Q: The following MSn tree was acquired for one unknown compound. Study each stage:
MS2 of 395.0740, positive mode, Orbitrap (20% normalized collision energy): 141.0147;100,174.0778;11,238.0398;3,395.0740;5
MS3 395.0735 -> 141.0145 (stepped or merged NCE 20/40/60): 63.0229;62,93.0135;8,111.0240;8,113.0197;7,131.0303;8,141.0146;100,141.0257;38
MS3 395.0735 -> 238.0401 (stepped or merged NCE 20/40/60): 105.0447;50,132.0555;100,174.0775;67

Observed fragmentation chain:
C15H13F2N6O3S+ -(C8H10N6O2S)-> C7H3F2O+
- State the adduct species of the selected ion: [M+H]+
- Which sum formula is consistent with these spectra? C15H12F2N6O3S
- Chemical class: Benzenoids > Benzene and substituted derivatives > Benzenesulfonamides
- Output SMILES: c1(F)cccc(F)c1C(=O)n1nc(Nc2ccc(S(N)(=O)=O)cc2)nc1N
